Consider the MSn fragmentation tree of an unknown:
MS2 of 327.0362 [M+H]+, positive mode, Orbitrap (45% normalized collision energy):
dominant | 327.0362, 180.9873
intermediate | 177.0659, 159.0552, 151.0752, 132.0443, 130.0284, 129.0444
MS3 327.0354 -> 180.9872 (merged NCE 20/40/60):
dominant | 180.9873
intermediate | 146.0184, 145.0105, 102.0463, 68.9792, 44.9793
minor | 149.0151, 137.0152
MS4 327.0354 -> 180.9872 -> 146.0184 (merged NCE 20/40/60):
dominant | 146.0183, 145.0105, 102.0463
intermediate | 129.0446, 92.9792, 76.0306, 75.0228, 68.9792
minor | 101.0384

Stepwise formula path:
C17H12ClN2OS+ -(C8H6N2O)-> C9H6ClS+ -(Cl)-> C9H6S+
Empirical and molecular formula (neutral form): C17H11ClN2OS. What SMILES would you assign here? O=c1nc(Cc2csc3ccc(Cl)cc23)[nH]c2ccccc12.
